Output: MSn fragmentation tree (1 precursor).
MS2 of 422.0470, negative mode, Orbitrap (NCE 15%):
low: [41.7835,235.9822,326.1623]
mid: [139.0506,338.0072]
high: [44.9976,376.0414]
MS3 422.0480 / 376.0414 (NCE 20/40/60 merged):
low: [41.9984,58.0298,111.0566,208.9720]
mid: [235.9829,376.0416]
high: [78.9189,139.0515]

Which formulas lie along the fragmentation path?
C16H17BrN5O4-, minus CH2O2 gives C15H15BrN5O2-
adduct	[M+HCOO]-
formula	C15H16BrN5O2
smiles	CN1CCC(NC(=O)Nc2cnn(-c3ccccc3Br)c2)C1=O
